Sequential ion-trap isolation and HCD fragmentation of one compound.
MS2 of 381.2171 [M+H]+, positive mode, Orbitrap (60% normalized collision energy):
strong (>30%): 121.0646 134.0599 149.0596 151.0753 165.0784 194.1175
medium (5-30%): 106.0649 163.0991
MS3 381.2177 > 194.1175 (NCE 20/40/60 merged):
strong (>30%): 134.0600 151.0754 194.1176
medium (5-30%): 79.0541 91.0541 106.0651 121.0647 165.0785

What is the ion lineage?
C23H29N2O3+ -(C12H13NO)-> C11H16NO2+
FORMULA: C23H28N2O3
SMILES: CCOc1ccc(C(CNC(=O)C(C)C)c2c[nH]c3ccccc23)cc1OC
